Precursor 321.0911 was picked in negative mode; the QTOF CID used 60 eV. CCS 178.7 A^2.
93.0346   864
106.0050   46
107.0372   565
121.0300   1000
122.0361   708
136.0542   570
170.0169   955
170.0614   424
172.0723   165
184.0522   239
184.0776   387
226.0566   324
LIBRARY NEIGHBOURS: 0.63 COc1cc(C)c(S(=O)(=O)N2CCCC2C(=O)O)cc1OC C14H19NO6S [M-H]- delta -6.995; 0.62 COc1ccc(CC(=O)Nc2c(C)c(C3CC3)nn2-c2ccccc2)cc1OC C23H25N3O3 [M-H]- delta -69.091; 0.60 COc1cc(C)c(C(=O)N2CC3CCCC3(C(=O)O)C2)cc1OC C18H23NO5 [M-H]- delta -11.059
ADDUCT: [M-H]-
FORMULA: C15H18N2O4S
PRECURSOR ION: C15H17N2O4S-
FRAGMENTS: 136.0542 C8H8O2-, 122.0361 C7H6O2-, 121.0300 C7H5O2-, 93.0346 C6H5O-
GROUPS: methoxy; aniline nitrogen; sulfonamide; benzene ring
SMILES: c1cc(S(N)(=O)=O)ccc1NCc1cc(OC)cc(OC)c1
